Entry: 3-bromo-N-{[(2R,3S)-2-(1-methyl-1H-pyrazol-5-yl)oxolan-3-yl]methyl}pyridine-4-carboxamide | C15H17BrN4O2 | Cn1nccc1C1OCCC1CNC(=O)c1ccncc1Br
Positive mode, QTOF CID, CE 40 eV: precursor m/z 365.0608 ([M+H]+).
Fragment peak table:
# strong (above 30% of base peak)
153.1026; 165.1028; 183.9395
# medium (5-30%)
83.0497; 95.0610; 106.0655; 122.0840; 123.0917; 134.0844; 135.0920; 147.0921; 155.9448
Collision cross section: 174.1
